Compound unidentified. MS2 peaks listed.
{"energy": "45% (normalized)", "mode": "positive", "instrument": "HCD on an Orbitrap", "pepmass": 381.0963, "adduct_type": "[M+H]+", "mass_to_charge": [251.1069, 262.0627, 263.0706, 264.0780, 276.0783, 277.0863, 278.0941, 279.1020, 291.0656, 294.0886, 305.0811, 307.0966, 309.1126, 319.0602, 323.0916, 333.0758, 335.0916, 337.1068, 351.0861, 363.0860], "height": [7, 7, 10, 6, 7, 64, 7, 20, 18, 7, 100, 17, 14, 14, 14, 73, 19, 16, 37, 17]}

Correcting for [M+H]+, the parent compound comes out at 381.0963 - 1.0073 = 380.0890 Da.
A 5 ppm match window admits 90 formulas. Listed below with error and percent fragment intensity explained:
C11H14F2N6O7 -0.5 ppm, 100%
C16H17ClN4O5 +0.7 ppm, 97%
C13H17F5O7 -1.1 ppm, 100%
C21H16O7 -1.5 ppm, 100%
Parsimony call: C21H16O7 (-1.5 ppm, RDBE 14) beats C13H17F5O7, which covers the fragments equally but needs more heteroatom kinds.
Assigned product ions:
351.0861 C20H15O6+, loss of formaldehyde (CH2O)
335.0916 C20H15O5+, loss of formic acid (or H2O + CO) (CH2O2)
333.0758 C20H13O5+, loss of CH4O2
305.0811 C19H13O4+, loss of C2H4O3
291.0656 C18H11O4+, loss of C3H6O3
279.1020 C18H15O3+, loss of C3H2O4
277.0863 C18H13O3+, loss of C3H4O4
Biosynthetic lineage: Shikimates and Phenylpropanoids; Lignans; Arylnaphthalene and aryltetralin lignans
Matched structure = Diphyllin, C21H16O7, COc1cc2c(O)c3c(c(-c4ccc5c(c4)OCO5)c2cc1OC)C(=O)OC3
